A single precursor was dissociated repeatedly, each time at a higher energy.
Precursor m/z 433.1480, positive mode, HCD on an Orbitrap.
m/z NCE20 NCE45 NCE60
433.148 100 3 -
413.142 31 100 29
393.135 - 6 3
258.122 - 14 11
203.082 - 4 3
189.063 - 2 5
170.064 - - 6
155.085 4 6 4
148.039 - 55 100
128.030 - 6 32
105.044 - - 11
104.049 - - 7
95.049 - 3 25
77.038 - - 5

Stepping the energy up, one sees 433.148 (C21H20F3N4O3+) lose its lead to 148.039 (C8H6NO2+).
{"adduct": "[M+H]+", "formula": "C21H19F3N4O3", "smiles": "O=C(Cn1c(=O)oc2ccccc21)N1CC2CN(c3ccc(C(F)(F)F)cn3)CC2C1"}
